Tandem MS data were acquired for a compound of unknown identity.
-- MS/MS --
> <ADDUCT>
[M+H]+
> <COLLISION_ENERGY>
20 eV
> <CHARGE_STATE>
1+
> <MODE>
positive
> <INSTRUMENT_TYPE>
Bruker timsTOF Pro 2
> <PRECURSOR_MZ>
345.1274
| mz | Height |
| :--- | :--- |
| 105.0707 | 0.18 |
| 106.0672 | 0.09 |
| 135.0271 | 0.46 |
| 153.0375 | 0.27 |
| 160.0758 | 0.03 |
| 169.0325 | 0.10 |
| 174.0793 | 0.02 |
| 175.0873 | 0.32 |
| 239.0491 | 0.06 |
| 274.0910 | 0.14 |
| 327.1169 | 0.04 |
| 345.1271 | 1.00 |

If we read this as [M+H]+, the neutral should be 345.1274 - 1.0073 = 344.1201 Da.
We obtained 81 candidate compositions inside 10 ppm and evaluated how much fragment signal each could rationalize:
C11H20N8OS2 -0.1 ppm, 95%
C15H21FN2O4S -1.4 ppm, 92%
C18H20N2O3S +1.9 ppm, 95%
C10H16N8O6 +2.5 ppm, 95%
C13H21ClN6OS +4.4 ppm, 95%
Coverage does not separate C18H20N2O3S from C10H16N8O6; the formula is C18H20N2O3S (+1.9 ppm, RDBE 10).
Fragment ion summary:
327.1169 C18H19N2O2S+, loss of water (H2O)
175.0873 C10H11N2O+, loss of C8H10O2S
169.0325 C8H9O2S+, loss of C10H12N2O
153.0375 C8H9OS+, loss of C10H12N2O2
105.0707 C8H9+, loss of C10H12N2O3S
Which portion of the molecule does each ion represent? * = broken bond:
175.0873 *NC1CCN(c2ccccc2)C1=O
169.0325 *S(=O)(=O)c1ccccc1CC
105.0707 *c1ccccc1CC
Note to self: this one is CCc1ccccc1S(=O)(=O)NC1CCN(c2ccccc2)C1=O, C18H20N2O3S.
